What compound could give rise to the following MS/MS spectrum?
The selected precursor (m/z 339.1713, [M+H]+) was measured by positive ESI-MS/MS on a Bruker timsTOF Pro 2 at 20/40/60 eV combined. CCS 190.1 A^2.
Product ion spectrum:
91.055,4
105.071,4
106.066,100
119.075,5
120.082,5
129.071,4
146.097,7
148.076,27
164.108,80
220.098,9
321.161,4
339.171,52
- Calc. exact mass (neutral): 338.1630
- Precursor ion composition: C20H23N2O3+
- Annotate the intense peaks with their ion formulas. 220.098 C12H14NO3+, 164.108 C10H14NO+, 148.076 C9H10NO+, 146.097 C10H12N+, 129.071 C10H9+, 120.082 C8H10N+, 119.075 C8H9N+, 106.066 C7H8N+
- Identify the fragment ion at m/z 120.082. C8H10N+
- Loss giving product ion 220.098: C8H9N
- Marker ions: 91.055 = benzyl/tropylium
- Give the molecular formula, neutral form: C20H22N2O3
- Degree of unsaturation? 11
- Which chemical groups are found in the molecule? amide; benzene ring; morpholine
- Predicted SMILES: CC(=O)Nc1ccc(CC(=O)N2CCOC(c3ccccc3)C2)cc1
